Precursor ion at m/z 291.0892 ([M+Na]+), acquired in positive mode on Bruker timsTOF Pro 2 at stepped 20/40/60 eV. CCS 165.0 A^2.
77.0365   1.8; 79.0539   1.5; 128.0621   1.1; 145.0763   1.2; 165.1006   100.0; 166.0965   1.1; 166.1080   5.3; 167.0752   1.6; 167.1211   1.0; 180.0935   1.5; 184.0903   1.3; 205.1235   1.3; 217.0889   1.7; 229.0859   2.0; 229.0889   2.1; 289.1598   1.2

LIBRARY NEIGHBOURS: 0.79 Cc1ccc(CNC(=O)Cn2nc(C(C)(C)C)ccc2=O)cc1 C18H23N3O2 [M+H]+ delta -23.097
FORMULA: C11H16N4O2S
SMILES: CCN1CCCN(C(=O)Nc2nccs2)CC1=O
NAME: 4-ethyl-3-oxo-N-(1,3-thiazol-2-yl)-1,4-diazepane-1-carboxamide
